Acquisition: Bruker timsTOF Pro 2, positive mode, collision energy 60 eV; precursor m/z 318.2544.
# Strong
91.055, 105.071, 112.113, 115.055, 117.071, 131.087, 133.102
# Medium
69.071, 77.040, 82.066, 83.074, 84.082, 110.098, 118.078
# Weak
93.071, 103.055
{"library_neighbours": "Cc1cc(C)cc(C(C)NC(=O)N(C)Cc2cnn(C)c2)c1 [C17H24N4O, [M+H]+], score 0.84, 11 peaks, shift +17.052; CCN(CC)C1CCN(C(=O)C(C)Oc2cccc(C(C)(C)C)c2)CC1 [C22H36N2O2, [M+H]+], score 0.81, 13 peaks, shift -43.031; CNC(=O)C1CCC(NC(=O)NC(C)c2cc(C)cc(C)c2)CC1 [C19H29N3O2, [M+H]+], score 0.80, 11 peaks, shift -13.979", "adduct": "[M+H]+", "neutral_mass": "317.2467", "formula": "C19H31N3O", "smiles": "Cc1ccc(C)c(C(C)NC(=O)N(C)C2CCN(C)CC2C)c1"}
